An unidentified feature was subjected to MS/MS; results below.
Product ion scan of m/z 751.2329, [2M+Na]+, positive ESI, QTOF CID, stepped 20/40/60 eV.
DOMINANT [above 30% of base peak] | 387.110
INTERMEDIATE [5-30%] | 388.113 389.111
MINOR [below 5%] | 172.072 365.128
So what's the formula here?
C16H20N4O4S
Groups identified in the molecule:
methoxy, nitrile, sulfonamide, benzene ring, pyrazole
Putative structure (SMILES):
COc1cc(C)c(S(=O)(=O)Nc2nn(C(C)C)cc2C#N)cc1OC
